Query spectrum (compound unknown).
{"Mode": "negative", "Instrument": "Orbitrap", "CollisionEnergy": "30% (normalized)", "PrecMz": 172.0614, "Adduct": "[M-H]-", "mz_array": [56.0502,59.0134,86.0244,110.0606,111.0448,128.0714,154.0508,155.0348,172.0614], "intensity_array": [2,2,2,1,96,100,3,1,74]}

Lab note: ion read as [M-H]-, so M = 172.0614 + 1.0073 = 173.0687 Da.
There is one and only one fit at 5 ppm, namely C7H11NO4 (error -0.8 ppm, RDBE 3).
Subformula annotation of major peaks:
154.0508 C7H8NO3-, loss of water (H2O)
128.0714 C6H10NO2-, loss of carbon dioxide (CO2)
111.0448 C6H7O2-, loss of CH3NO2
The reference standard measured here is trans-ACPD, C7H11NO4, C1C(C(=O)O)CCC1(N)C(=O)O.
Stereo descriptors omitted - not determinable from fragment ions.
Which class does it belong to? Organic acids and derivatives > Carboxylic acids and derivatives > Amino acids, peptides, and analogues
